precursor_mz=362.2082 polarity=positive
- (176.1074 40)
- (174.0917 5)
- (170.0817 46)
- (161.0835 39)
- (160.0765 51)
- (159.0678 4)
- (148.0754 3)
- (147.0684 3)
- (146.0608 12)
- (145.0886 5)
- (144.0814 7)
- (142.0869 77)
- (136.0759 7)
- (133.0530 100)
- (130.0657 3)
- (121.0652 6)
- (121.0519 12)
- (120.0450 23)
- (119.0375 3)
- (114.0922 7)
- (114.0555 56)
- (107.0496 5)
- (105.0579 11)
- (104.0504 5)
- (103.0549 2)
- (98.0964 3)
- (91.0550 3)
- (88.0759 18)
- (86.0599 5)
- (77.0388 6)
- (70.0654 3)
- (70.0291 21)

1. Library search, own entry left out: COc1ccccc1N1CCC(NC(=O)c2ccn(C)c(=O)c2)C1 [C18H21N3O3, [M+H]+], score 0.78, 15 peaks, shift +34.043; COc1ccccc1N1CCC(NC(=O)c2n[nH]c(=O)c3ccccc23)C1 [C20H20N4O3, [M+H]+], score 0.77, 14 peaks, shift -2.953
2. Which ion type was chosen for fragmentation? [M+H]+
3. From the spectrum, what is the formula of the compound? C19H27N3O4
4. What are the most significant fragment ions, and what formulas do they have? 176.1074 C11H14NO+; 170.0817 C8H12NO3+; 161.0835 C10H11NO+; 160.0765 C10H10NO+; 142.0869 C7H12NO2+; 133.0530 C8H7NO+; 120.0450 C7H6NO+; 114.0555 C5H8NO2+
5. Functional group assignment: amide; methoxy; aniline nitrogen; benzene ring; morpholine; pyrrolidine
6. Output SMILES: C(CC(=O)NC1CCN(c2ccccc2OC)C1)C(=O)N1CCOCC1
7. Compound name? N-[1-(2-methoxyphenyl)pyrrolidin-3-yl]-4-(morpholin-4-yl)-4-oxobutanamide
8. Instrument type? Bruker timsTOF Pro 2
9. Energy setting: 60 eV
10. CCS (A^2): 189.7
